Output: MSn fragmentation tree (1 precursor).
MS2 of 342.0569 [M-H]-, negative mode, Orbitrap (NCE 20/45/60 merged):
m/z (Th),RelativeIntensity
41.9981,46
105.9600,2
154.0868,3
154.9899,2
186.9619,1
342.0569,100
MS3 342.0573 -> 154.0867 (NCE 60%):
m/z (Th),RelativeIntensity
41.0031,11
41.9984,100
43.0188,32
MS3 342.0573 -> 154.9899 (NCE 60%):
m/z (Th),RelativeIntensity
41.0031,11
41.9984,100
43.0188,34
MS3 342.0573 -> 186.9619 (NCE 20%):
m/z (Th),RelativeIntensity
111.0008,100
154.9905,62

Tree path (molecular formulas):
C15H17ClNO4S- -(C7H5ClO2S)-> C8H12NO2-
C15H17ClNO4S- -(C8H13NO2)-> C7H4ClO2S-
Question: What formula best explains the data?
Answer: C15H18ClNO4S
Question: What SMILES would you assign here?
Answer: CC1(C(=O)NS(=O)(=O)Cc2cccc(Cl)c2)CC2CCC1O2
